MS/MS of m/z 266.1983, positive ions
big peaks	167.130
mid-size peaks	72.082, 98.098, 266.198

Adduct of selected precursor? [M+H]+
Which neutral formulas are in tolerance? C10H24FN5O2 (-1.4 ppm), C13H23N5O (+2.9 ppm), C11H28N3O2P (-3.4 ppm); 6 CHNOPSFCl formulas within 10 ppm
Empirical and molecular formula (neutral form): C13H23N5O
Write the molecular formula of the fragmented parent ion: C13H24N5O+
Which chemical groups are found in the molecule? amide, primary amine, piperidine
Structure, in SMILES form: n1cnn(CC2CCCN(C(=O)C(N)C(C)C)C2)c1
Instrument: Bruker timsTOF Pro 2
CE: 20/40/60 eV combined
CCS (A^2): 158.5
